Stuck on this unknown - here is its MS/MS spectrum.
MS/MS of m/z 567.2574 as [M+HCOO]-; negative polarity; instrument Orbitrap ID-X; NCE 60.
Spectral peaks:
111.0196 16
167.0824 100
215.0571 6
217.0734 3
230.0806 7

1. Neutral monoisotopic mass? 522.2591
2. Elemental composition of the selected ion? C28H35N6O7-
3. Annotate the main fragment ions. 217.0734 C10H9N4O2-; 215.0571 C10H7N4O2-; 167.0824 C8H11N2O2-
4. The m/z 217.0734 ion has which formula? C10H9N4O2-
5. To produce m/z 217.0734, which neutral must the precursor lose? C18H26N2O5
6. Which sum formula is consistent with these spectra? C27H34N6O5
7. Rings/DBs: 14
8. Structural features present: amide, methoxy, carbamate, benzene ring, piperazine, pyrimidine
9. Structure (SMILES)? COc1cc2nc(N3CCN(C(=O)OCc4ccccc4)C(C(=O)NC(C)(C)C)C3)nc(N)c2cc1OC
